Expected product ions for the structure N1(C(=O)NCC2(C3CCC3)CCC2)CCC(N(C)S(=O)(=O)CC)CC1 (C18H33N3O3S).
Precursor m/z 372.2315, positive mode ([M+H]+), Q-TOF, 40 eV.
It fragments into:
# 30-100%
84.082 [C5H10N+]
# 5-30%
207.117 / 205.065
# 0-5%
233.096 / 176.075 [C7H14NO2S+] / 141.103 [C7H13N2O+] / 127.088 [C6H11N2O+] / 124.043 [C3H10NO2S+] / 113.072 [C5H9N2O+] / 110.061 [C6H8NO+] / 81.071 [C6H9+]
